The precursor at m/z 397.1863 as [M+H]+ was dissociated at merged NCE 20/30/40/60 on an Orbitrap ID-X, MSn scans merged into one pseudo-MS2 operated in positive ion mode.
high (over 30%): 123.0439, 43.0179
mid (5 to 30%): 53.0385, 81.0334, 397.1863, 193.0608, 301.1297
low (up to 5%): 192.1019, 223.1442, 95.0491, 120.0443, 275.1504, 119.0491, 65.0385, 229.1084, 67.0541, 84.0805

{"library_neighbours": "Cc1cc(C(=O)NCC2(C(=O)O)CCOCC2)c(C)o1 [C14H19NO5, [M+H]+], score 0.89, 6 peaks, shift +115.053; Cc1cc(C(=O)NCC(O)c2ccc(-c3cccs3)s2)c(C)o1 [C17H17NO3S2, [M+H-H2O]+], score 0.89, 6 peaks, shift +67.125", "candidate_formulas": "C20H28O8 (+1.5 ppm), C21H24N4O4 (-1.8 ppm), C18H30F2O5S (+2.1 ppm), C14H21F5N8 (-4.8 ppm), C17H20N10O2 (+4.9 ppm); 50 CHNOPSFCl formulas within 5 ppm", "formula": "C21H24N4O4", "fragments": "301.1297 C15H17N4O3+; 192.1019 C11H14NO2+; 123.0439 C7H7O2+; 81.0334 C5H5O+; 53.0385 C4H5+; 43.0179 C2H3O+", "rdbe": "12", "smiles": "C1C(N(C)C(=O)c2cc(-c3ccc(C)o3)n[nH]2)CCN1C(=O)c1cc(C)oc1C"}
